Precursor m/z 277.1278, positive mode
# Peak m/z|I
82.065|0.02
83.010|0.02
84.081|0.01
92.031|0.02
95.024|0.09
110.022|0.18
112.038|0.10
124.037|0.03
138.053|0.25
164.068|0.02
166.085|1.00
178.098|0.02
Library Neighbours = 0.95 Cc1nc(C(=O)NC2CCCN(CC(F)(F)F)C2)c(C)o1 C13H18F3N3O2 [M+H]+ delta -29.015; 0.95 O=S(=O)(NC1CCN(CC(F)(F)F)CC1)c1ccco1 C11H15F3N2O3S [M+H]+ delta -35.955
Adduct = [M+H]+
Neutral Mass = 276.1198
Formula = C11H15F3N4O
Rdbe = 5
Groups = amide; tertiary amine; piperidine; pyrazole; trifluoromethyl
Smiles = O=C(NC1CCCN(CC(F)(F)F)C1)c1cc[nH]n1
Instrument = Bruker timsTOF Pro 2
Collision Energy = 40 eV
Ccs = 154.8
